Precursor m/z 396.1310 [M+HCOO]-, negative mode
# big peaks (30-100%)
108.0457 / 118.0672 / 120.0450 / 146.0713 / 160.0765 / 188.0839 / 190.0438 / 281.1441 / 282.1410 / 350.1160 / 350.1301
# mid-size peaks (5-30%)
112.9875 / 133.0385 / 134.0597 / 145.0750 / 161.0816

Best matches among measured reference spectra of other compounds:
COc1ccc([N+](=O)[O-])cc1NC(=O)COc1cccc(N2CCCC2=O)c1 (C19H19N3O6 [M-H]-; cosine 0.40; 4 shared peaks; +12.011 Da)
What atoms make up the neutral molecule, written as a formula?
C18H17N5O3
Ion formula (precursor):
C19H18N5O5-
From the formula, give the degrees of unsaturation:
13
In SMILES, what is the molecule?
CCn1nnc2cc(C(=O)N3CC(C(N)=O)Oc4ccccc43)ccc21
Instrument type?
Bruker timsTOF Pro 2
Collision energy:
40 eV
CCS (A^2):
190.3
